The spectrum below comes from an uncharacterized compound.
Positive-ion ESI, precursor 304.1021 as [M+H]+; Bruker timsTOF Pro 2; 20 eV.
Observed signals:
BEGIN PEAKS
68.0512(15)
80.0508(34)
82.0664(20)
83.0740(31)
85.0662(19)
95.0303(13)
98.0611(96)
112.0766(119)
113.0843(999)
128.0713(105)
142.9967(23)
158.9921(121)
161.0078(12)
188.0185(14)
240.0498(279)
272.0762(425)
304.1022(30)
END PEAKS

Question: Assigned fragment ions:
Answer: 272.0762 C12H15FNO3S+; 240.0498 C11H11FNO2S+; 113.0843 C6H11NO+
Question: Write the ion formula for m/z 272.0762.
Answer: C12H15FNO3S+
Question: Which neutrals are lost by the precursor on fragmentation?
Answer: CH4O (methanol) to 272.0762
Question: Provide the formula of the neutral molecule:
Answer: C13H18FNO4S
Question: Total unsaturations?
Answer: 5
Question: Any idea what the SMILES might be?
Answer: COCC1CC(OC)CN1S(=O)(=O)c1ccc(F)cc1
Question: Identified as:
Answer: (2S,4S)-1-(4-fluorobenzenesulfonyl)-4-methoxy-2-(methoxymethyl)pyrrolidine
